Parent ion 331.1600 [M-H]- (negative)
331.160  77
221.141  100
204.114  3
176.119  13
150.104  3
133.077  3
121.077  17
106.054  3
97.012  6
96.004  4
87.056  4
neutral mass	332.1671
candidate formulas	C17H24N4OS (+0.6 ppm), C14H28N4OS2 (-9.6 ppm), C12H22ClFN8 (+9.9 ppm); 36 CHNOPSFCl formulas within 10 ppm
formula	C17H24N4OS
fragments	221.141 C11H17N4O-; 176.119 C10H14N3-; 121.077 C7H9N2-; 97.012 C5H5S-; 96.004 C5H4S-
name	2-[3-(1H-pyrazol-5-yl)piperidin-1-yl]-N-[2-(thiophen-2-yl)ethyl]propanamide
smiles	CC(C(=O)NCCc1cccs1)N1CCCC(c2ccn[nH]2)C1
instrument	Bruker timsTOF Pro 2
collision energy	20/40/60 eV combined
ccs	187.4
